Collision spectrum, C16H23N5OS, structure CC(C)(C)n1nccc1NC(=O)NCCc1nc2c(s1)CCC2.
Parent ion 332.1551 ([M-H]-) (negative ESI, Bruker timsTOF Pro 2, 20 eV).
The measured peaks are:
{[181.1095, 999]; [332.1549, 754]; [138.1043, 747]; [82.0412, 207]; [178.0203, 23]}
